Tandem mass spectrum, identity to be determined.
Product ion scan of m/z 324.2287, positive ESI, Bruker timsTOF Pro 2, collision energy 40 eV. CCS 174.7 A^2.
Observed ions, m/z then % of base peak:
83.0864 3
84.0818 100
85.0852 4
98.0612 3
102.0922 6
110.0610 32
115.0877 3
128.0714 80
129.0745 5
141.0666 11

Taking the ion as [M+H]+, the neutral mass is 324.2287 - 1.0073 = 323.2214 Da.
16 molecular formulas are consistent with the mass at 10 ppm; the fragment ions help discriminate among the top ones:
C17H29N3O3 +1.6 ppm, 96%
C11H30N7O2P +4.8 ppm, 79%
C10H26FN9O2 +6.4 ppm, 79%
C13H25N9O +10.0 ppm, 64%
Assigned: C17H29N3O3; ppm error +1.6; rings + double bonds 5.
Taking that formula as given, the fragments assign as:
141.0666 C6H9N2O2+, loss of C11H21NO
128.0714 C6H10NO2+, loss of C11H20N2O
115.0877 C5H11N2O+, loss of C12H19NO2
110.0610 C6H8NO+, loss of C11H22N2O2
102.0922 C5H12NO+, loss of C12H18N2O2
84.0818 C5H10N+, loss of C12H20N2O3; tetrahydropyridinium (piperidine type)
83.0864 C6H11+, loss of C11H19N3O3
These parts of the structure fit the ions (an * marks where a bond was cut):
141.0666 *C(=O)NCC1CNC(=O)C1
128.0714 *OC1CCN(C(*)=O)CC1
115.0877 *NCC1CNC(=O)C1
110.0610 *C(=O)N1CCC(*)CC1
Pretty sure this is O=C1CC(CNC(=O)N2CCC(OC3CCCCC3)CC2)CN1 - formula checks out as C17H29N3O3.
